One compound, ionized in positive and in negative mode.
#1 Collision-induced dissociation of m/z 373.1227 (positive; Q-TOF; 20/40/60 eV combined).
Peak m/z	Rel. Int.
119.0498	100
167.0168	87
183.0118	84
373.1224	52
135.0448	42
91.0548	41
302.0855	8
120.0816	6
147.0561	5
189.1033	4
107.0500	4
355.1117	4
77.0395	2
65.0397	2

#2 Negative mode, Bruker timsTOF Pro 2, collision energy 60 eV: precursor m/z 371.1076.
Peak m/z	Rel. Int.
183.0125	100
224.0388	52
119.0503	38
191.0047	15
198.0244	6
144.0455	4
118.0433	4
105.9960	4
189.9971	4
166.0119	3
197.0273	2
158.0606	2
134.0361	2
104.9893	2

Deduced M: 372.1154 from 373.1227 as [M+H]+, 372.1149 from 371.1076 as [M-H]-.
Determine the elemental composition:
C19H20N2O4S
Exercise: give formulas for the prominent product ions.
from the [M+H]+ precursor, 302.0855 C16H16NO3S+; 183.0118 C8H7O3S+; 167.0168 C8H7O2S+; 119.0498 C8H7O+; 91.0548 C7H7+
Compound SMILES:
c1c(S(=O)(=O)NC2CCN(c3ccc(C)cc3)C2=O)ccc2c1CCO2
